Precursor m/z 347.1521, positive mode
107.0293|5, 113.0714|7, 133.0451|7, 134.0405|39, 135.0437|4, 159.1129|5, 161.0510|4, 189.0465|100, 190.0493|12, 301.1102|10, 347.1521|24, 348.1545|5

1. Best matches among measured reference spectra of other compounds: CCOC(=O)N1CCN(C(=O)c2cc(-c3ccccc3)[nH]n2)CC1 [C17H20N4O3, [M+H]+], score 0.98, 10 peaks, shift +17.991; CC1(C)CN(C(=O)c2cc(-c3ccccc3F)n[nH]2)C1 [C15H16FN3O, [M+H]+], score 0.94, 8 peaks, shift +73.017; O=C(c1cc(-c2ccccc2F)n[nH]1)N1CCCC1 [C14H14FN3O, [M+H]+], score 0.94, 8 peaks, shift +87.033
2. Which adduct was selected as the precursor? [M+H]+
3. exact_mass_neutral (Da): 346.1441
4. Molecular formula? C17H19FN4O3
5. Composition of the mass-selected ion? C17H20FN4O3+
6. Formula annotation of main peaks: 301.1102 C15H14FN4O2+, 189.0465 C10H6FN2O+, 113.0714 C5H9N2O+
7. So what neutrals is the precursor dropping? C2H6O (ethanol) to 301.1102
8. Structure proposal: N1(C(=O)OCC)CCN(C(=O)c2cc(-c3ccc(F)cc3)[nH]n2)CC1
9. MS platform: Bruker timsTOF Pro 2
10. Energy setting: 20/40/60 eV combined
11. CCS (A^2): 187.6
